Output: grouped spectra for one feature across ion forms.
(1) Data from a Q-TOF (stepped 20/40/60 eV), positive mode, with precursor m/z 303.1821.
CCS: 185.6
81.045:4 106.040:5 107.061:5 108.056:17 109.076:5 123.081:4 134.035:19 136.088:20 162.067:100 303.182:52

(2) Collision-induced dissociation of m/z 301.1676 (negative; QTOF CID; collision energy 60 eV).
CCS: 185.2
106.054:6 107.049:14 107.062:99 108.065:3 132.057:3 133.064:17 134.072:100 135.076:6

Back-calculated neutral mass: 302.1748 from 303.1821 as [M+H]+, 302.1749 from 301.1676 as [M-H]-.
Question: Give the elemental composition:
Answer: C16H22N4O2
Question: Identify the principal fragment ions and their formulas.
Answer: from the [M-H]- precursor, 134.072 C7H8N3-; 133.064 C9H9O-; 107.062 C6H7N2-; 107.049 C7H7O-; 106.054 C6H6N2-
Question: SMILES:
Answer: O=C(Nc1cnc(C2CC2)nc1)NC1CCOC(C2CC2)C1
